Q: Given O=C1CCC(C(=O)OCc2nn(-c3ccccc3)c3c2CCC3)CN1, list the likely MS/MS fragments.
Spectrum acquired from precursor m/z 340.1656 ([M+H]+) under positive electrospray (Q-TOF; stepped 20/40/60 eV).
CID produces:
197.108 -> 100 "C13H13N2+" / 156.080 -> 9 / 340.166 -> 6 "C19H22N3O3+" / 77.039 -> 5 "C6H5+" / 117.058 -> 5 / 130.066 -> 3 / 170.097 -> 3 / 104.050 -> 2 "C7H6N+" / 169.079 -> 2 "C11H9N2+"
